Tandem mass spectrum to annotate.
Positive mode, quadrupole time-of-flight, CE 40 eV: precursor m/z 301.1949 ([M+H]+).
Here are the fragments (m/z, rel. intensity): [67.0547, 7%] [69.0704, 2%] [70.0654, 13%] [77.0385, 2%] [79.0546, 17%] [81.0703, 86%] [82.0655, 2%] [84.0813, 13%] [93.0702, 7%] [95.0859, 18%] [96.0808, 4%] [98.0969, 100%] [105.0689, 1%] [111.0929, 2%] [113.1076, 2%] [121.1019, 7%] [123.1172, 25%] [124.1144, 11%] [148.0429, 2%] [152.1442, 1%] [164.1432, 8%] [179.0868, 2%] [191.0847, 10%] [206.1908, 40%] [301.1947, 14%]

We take [M+H]+, so the intact neutral weighs 301.1949 - 1.0073 = 300.1876 Da.
Of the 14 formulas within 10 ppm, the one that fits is C15H28N2O2S (+1.6 ppm, RDBE 3).
Working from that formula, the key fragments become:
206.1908 C14H24N+, loss of CH5NO2S
123.1172 C9H15+, loss of C6H14N2O2S
98.0969 C6H12N+, loss of C9H17NO2S
95.0859 C7H11+, loss of C8H18N2O2S
84.0813 C5H10N+, loss of C10H19NO2S; tetrahydropyridinium (piperidine type)
81.0703 C6H9+, loss of C9H20N2O2S
79.0546 C6H7+, loss of C9H22N2O2S
Observed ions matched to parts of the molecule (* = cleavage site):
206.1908 *C1CCN(CC2C(C)=CCCC2C)CC1
123.1172 *CC1C(C)=CCCC1C
98.0969 *CN1CCC(*)CC1
84.0813 *C1CCN(*)CC1
In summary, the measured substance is CC1=CCCC(C)C1CN1CCC(NS(C)(=O)=O)CC1, of composition C15H28N2O2S.
